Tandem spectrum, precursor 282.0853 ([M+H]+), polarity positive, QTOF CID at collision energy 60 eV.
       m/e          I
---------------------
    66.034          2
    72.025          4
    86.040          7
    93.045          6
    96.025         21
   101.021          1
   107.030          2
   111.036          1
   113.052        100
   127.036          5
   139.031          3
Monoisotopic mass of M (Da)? 281.0776
Parent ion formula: C13H11F3N3O+
Which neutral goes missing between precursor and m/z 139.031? C7H7F2N
Which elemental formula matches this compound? C13H10F3N3O
SMILES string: O=C(NCc1cc(F)ccc1F)Nc1ccncc1F
